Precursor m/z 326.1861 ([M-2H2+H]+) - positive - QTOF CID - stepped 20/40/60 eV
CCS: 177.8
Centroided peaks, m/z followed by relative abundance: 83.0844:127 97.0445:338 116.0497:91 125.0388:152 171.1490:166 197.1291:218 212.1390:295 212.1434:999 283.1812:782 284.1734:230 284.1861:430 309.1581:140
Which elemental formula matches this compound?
C19H27N3O2
So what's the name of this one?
{[1-(4-methoxyphenyl)cyclohexyl]methyl}[1-(5-methyl-1,3,4-oxadiazol-2-yl)ethyl]amine
What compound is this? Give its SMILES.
COc1ccc(C2(CNC(C)c3nnc(C)o3)CCCCC2)cc1
